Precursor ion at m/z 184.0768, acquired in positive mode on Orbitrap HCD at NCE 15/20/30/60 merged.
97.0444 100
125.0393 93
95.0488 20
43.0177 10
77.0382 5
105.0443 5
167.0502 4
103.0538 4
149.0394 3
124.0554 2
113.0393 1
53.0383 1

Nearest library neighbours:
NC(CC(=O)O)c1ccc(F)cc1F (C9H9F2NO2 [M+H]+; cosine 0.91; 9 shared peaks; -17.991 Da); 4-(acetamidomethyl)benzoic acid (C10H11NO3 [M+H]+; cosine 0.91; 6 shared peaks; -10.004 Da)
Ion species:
[M+H]+
Possible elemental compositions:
C9H10FNO2 (-0.2 ppm), C4H11ClFN5 (+4.5 ppm)
Formula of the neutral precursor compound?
C9H10FNO2
What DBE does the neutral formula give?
5
Which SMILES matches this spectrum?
NC(CC(=O)O)c1cccc(F)c1
